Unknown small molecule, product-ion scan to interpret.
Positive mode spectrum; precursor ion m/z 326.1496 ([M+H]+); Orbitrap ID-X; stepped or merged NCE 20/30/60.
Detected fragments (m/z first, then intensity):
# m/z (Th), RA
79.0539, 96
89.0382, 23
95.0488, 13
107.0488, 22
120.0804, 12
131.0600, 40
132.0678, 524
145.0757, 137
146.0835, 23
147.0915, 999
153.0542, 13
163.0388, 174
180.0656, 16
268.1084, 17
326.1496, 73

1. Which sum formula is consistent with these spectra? C18H19N3O3
2. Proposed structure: Cc1ccnc(C(NC(=O)c2ccc(CC(=O)O)cc2)C2CC2)n1
